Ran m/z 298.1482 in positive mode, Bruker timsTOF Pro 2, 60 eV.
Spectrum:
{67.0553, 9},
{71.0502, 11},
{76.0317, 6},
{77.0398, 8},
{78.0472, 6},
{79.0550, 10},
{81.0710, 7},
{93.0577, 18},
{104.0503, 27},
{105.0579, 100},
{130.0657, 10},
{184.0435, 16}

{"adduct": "[M+H]+", "formula": "C15H23NO3S", "smiles": "CS(=O)(=O)c1ccc(NCCCC2CCCCO2)cc1", "name": "4-methanesulfonyl-N-[3-(oxan-2-yl)propyl]aniline"}
